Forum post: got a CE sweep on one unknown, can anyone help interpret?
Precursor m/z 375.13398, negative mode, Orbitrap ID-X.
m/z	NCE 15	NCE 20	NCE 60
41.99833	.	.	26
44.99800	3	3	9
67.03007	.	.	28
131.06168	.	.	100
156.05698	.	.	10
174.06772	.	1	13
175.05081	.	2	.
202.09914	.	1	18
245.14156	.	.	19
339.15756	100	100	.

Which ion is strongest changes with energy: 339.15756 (C17H19N6O2-) at the low end, 131.06168 (C8H7N2-) at the high end.
Q: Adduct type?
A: [M+Cl]-
Q: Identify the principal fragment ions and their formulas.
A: 339.15756 C17H19N6O2-; 245.14156 C13H17N4O-; 202.09914 C11H12N3O-; 174.06772 C9H8N3O-; 131.06168 C8H7N2-; 67.03007 C3H3N2-; 41.99833 CNO-
Q: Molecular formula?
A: C17H20N6O2
Q: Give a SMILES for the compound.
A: CCN(CCNC(=O)c1ccn[nH]1)C(=O)c1cc(C)cc2cn[nH]c12
